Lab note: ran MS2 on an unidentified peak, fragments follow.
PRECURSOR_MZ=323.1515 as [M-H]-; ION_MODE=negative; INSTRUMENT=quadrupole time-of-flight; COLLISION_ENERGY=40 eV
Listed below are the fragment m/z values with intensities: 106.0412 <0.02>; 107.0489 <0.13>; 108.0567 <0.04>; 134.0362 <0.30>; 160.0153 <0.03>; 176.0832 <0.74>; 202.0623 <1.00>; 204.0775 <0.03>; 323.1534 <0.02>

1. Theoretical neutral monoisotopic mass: 324.1586
2. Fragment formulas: 202.0623 C10H8N3O2-; 176.0832 C9H10N3O-; 134.0362 C6H4N3O-; 108.0567 C5H6N3-
3. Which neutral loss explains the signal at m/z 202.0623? C8H11N
4. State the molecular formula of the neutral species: C18H20N4O2
5. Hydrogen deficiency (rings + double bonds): 11
6. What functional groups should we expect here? amide, primary amine, benzene ring, pyridine
7. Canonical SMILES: Cc1ccccc1C(N)C(=O)Nc1ccc(NC(=O)C2CC2)nc1
